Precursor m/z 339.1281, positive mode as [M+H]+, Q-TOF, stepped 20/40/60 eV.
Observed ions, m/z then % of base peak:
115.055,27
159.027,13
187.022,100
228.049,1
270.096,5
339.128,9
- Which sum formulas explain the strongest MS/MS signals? 270.096 C16H16NOS+, 187.022 C11H7OS+, 159.027 C10H7S+
- m/z 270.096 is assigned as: C16H16NOS+
- Seeing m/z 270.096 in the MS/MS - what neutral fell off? C2H3N3
- What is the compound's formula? C18H18N4OS
- Annotation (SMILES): O=C(c1sccc1-c1ccccc1)N1CCC(n2cncn2)CC1
